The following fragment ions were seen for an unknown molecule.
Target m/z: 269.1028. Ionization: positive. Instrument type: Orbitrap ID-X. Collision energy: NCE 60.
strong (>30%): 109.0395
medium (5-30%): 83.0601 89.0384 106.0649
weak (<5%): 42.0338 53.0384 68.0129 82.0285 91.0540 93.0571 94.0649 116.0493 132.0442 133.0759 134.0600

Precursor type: [M+H]+. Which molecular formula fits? C14H12N4O2. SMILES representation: Cc1[nH]ncc1C(=O)Nc1cccc(-c2cnco2)c1.
